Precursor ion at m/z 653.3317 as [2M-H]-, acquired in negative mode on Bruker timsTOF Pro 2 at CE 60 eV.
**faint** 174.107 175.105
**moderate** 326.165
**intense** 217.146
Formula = C17H21N5O2
Smiles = O=C(Cc1ccon1)N1CC(c2nc(C3CC3)n[nH]2)C(C2CC2)C1
